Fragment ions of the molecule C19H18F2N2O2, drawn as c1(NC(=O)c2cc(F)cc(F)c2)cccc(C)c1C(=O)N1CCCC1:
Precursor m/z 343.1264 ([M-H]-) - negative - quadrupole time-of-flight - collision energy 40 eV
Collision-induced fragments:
113.0215 = 100.0 = C6H3F2-
93.0148 = 44.1 = C6H2F-
73.0112 = 9.0
343.1266 = 6.1 = C19H17F2N2O2-
CCS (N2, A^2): 176.8
